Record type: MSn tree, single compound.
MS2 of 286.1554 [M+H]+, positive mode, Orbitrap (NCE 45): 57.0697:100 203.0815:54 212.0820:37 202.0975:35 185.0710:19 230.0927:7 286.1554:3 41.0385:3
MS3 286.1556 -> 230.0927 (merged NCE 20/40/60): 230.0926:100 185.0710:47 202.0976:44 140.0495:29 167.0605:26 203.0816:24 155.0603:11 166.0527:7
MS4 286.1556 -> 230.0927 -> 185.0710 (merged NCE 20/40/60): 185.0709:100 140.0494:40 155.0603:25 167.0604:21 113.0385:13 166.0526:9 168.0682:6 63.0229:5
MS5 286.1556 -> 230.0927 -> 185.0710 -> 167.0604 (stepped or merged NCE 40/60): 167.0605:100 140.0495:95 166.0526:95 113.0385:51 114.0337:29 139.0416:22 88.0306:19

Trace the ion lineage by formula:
C16H20N3O2+ -(C4H8)-> C12H12N3O2+ -(CH3NO)-> C11H9N2O+ -(H2O)-> C11H7N2+
Which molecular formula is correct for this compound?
C16H19N3O2
Putative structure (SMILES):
CC(C)(C)C(=O)Nc1ccc(-c2cc(CO)ccn2)cn1
